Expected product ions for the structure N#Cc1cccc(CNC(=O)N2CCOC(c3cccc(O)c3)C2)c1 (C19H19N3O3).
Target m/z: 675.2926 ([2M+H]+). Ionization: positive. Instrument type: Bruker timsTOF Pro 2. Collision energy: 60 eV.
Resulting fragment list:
• 117.072|5
• 180.104|100
• 205.100|11
• 320.141|10 C19H18N3O2+
Ion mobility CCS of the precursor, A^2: 241.8
